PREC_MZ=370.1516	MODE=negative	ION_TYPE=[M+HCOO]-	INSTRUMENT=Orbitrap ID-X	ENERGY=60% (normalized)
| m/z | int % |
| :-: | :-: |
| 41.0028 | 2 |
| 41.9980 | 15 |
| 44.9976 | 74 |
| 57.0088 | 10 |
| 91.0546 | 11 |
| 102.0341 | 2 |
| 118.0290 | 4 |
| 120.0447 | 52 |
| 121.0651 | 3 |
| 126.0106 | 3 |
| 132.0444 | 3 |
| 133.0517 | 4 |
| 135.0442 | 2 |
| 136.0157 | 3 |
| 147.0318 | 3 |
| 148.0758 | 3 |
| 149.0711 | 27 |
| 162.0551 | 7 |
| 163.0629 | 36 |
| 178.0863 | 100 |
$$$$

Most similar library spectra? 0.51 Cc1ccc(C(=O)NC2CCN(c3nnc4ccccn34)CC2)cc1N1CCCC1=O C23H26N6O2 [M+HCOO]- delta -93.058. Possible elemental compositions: C17H19N5O2 (-1.5 ppm), C11H25Cl2N7 (-4.5 ppm), C10H24FN7S2 (+4.7 ppm), C14H20FN5O3 (-5.0 ppm); 16 CHNOPSFCl formulas within 5 ppm. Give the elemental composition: C17H19N5O2. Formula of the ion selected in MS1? C18H20N5O4-.
